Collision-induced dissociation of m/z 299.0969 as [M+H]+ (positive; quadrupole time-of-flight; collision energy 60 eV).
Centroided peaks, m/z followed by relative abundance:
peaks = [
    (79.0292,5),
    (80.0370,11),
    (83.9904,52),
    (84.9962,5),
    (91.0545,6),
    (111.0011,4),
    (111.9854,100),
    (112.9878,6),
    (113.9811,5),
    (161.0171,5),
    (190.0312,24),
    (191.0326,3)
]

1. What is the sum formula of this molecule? C15H14N4OS
2. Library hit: N-[3-(2-phenylethyl)-1H-pyrazol-5-yl]-1,3-thiazole-4-carboxamide
3. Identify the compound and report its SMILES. O=C(Nc1cc(CCc2ccccc2)n[nH]1)c1cscn1
